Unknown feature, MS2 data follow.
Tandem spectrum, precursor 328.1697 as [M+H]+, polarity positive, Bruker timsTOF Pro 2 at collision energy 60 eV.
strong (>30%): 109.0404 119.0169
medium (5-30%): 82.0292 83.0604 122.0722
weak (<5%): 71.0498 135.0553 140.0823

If [M+H]+ is correct, the neutral compound is 328.1697 - 1.0073 = 327.1624 Da.
35 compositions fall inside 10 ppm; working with C15H25N3O3S (+2.3 ppm; RDBE 5).
Major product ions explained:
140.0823 C6H10N3O+, loss of C9H16O2S
122.0722 C6H8N3+, loss of C9H18O3S
119.0169 C4H7O2S+, loss of C11H19N3O
109.0404 C5H5N2O+, loss of C10H21NO2S
83.0604 C4H7N2+, loss of C11H19NO3S
Rough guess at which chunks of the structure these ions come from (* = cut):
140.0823 *N(C)C(=O)c1cnn(*)c1C
119.0169 *C1CCS(=O)(=O)C1
109.0404 *C(=O)c1cnn(*)c1C
83.0604 *c1cnn(*)c1C
Structure: C1C(n2ncc(C(=O)N(C)C(CC)CC)c2C)CCS1(=O)=O (C15H25N3O3S).
